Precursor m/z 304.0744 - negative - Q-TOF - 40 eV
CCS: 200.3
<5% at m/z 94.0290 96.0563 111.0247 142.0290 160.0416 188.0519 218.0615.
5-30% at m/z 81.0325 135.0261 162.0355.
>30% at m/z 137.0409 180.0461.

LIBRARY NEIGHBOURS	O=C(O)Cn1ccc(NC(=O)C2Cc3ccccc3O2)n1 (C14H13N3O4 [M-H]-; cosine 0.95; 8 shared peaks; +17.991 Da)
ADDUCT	[M-H]-
NEUTRAL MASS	305.0812
FORMULA	C14H12FN3O4
SMILES	O=C(O)Cn1ccc(NC(=O)C2Cc3cccc(F)c3O2)n1
